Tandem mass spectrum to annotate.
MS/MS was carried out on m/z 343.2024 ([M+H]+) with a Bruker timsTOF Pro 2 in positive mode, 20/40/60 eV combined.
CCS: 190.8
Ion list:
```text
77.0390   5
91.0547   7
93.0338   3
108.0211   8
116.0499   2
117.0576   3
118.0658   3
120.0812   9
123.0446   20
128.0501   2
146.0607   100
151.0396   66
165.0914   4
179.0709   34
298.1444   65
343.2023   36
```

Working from [M+H]+: M = 343.2024 - 1.0073 = 342.1951 Da.
With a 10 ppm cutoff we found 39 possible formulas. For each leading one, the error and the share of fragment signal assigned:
C13H26N8OS +0.3 ppm, 97%
C17H27FN2O4 -1.1 ppm, 68%
C20H26N2O3 +2.3 ppm, 100%
C14H27N6O2P +5.3 ppm, 69%
C13H23FN8O2 +6.8 ppm, 69%
Taking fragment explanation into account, C20H26N2O3 ranks highest (+2.3 ppm; RDBE 9).
Given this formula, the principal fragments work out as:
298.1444 C18H20NO3+, loss of dimethylamine or ethylamine (C2H7N)
179.0709 C10H11O3+, loss of C10H16N2
151.0396 C8H7O3+, loss of C12H20N2
146.0607 C9H8NO+, loss of C11H19NO2
123.0446 C7H7O2+, loss of C13H20N2O
120.0812 C8H10N+, loss of C12H17NO3
118.0658 C8H8N+, loss of C12H19NO3
91.0547 C7H7+, loss of C13H20N2O3; benzyl/tropylium
77.0390 C6H5+, loss of C14H22N2O3; phenyl
Substructure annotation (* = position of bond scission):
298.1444 *Cc1cc(C)ccc1NC(=O)c1ccc(OCC)c(OC)c1
179.0709 *C(=O)c1ccc(OCC)c(OC)c1
151.0396 *Oc1ccc(C(*)=O)cc1OC
146.0607 *Cc1cc(C)ccc1NC(*)=O
Answer: C20H26N2O3, CCOc1ccc(C(=O)Nc2ccc(C)cc2CN(C)C)cc1OC
